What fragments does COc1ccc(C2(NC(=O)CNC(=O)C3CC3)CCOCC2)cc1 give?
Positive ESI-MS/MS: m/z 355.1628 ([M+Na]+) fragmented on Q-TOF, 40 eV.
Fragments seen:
105.0710=6; 121.0654=30; 133.0629=12; 133.0664=36; 135.0797=33; 147.0803=29; 158.0737=19; 161.0964=57; 163.0726=22; 165.0637=100; 191.1071=23.
Collision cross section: 181.1
